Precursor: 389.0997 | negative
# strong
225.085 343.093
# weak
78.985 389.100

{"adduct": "[M+HCOO]-", "neutral_mass": "344.1006", "candidate_formulas": "C15H18F2N2O3S (+2.5 ppm), C13H15F3N6S (-4.7 ppm), C8H19ClFN8O2P (-7.6 ppm); 93 CHNOPSFCl formulas within 10 ppm", "formula": "C15H18F2N2O3S", "fragments": "343.093 C15H17F2N2O3S-, 225.085 C11H11F2N2O-", "smiles": "O=C(NC1CCS(=O)(=O)C1)NC1CCCc2c(F)cc(F)cc21", "instrument": "Bruker timsTOF Pro 2", "collision_energy": "20 eV", "ccs": "199.7"}
